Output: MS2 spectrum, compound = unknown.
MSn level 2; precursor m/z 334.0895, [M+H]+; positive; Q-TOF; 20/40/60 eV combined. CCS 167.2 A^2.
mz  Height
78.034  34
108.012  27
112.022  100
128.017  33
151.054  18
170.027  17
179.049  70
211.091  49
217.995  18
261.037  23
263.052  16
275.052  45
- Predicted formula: C12H19N3O4S2
- What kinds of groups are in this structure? amide; sulfonamide; thiophene
- Structure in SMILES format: CC(=O)NCc1ccc(S(=O)(=O)N(C)CC(=O)N(C)C)s1
